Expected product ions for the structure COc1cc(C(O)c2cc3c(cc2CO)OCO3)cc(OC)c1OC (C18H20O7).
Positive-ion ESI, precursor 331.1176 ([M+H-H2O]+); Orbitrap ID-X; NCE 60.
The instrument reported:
strong (>30%): 163.0385 135.0435 95.0487 79.0538
medium (5-30%): 239.0697 105.0331 77.0382
weak (<5%): 267.0643 224.0464 53.0383 51.0227
